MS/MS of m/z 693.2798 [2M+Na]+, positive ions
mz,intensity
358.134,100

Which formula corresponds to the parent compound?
C17H19F2N3O2
From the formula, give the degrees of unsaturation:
9
MS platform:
Bruker timsTOF Pro 2
Energy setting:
20 eV
Collision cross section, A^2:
246.8
